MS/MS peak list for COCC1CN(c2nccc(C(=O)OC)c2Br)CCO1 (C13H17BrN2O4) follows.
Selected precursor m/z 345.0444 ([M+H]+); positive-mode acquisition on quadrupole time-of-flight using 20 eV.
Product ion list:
S, over 30%: 256.9928 / 313.0188 / 345.0442
M, 5 to 30%: 221.0922 / 287.0030
W, up to 5%: 266.1264 / 268.9929 / 271.0075
CCS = 163.5
